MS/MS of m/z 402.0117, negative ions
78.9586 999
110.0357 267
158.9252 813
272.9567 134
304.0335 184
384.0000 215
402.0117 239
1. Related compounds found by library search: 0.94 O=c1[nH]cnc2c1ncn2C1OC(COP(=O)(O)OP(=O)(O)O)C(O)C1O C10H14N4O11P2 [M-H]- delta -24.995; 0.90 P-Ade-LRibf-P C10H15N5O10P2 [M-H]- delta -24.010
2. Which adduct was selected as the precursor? [M-H]-
3. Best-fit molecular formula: C9H15N3O11P2
4. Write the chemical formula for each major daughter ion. 384.0000 C9H12N3O10P2-, 304.0335 C9H11N3O7P-, 158.9252 HO6P2-, 110.0357 C4H4N3O-, 78.9586 O3P-
5. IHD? 5
6. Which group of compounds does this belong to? Nucleosides, nucleotides, and analogues > Pyrimidine nucleotides > Pyrimidine ribonucleotides
7. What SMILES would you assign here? Nc1ccn(C2OC(COP(=O)(O)OP(=O)(O)O)C(O)C2O)c(=O)n1
8. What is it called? Cytidine 5'-diphosphate
9. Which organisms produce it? Homo sapiens
10. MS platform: Orbitrap ID-X
11. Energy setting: NCE 30%
